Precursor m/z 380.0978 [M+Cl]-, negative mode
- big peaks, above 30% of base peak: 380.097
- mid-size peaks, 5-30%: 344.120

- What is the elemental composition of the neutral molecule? C18H17F2N3O2
- State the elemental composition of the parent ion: C18H17ClF2N3O2-
- Elucidated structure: N(C(=O)NC1CCN(c2ccc(F)c(C)c2)C1=O)c1ccc(F)cc1
- Name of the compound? 3-[1-(4-FLUORO-3-METHYLPHENYL)-2-OXOPYRROLIDIN-3-YL]-1-(4-FLUOROPHENYL)UREA
- MS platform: Orbitrap ID-X
- Which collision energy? NCE 15%
